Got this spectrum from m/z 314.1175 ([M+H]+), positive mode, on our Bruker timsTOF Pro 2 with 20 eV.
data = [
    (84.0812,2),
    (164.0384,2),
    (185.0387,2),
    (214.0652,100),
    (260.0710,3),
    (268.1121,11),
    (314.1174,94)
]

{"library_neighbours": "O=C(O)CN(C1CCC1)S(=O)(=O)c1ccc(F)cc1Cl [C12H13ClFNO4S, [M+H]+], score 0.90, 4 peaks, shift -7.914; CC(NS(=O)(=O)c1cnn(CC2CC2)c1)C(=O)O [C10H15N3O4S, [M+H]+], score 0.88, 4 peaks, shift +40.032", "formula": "C13H19N3O4S", "groups": "carboxylic acid, sulfonamide, pyrrolidine, pyrazole", "smiles": "S(=O)(=O)(c1cnn(C2CCC2)c1)N1CCCC1(C)C(=O)O"}
